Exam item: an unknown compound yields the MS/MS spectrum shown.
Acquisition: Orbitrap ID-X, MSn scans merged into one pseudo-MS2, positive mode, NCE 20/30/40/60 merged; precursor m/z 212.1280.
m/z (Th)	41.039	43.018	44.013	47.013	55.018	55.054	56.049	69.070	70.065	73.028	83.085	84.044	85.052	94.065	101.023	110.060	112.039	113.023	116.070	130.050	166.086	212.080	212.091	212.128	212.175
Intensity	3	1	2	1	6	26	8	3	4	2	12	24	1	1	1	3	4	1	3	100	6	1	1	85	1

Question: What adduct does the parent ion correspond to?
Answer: [M+H]+
Question: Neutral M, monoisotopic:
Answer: 211.1208
Question: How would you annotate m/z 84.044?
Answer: C4H6NO+
Question: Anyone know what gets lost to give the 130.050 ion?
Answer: C6H10
Question: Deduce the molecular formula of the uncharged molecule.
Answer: C11H17NO3
Question: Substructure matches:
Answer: carboxylic acid; lactam
Question: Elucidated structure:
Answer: O=C(O)C1CC(=O)N(C2CCCCC2)C1
